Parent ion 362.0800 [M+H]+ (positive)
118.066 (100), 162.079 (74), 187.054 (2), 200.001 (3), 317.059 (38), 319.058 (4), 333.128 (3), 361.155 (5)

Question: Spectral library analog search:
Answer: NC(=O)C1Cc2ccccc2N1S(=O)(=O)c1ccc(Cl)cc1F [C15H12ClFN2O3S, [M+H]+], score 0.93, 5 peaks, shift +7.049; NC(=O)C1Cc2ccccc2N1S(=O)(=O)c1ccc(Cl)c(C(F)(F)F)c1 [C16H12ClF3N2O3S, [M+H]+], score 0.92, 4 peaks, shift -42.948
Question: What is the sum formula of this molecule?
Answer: C16H15N3O5S
Question: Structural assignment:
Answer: N1(S(=O)(=O)c2ccc(C)c([N+](=O)[O-])c2)c2ccccc2CC1C(N)=O
Question: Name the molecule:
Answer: (2S)-1-(4-methyl-3-nitrobenzenesulfonyl)-2,3-dihydro-1H-indole-2-carboxamide
Question: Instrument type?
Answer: Bruker timsTOF Pro 2
Question: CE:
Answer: 20 eV
Question: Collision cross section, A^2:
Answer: 180.4
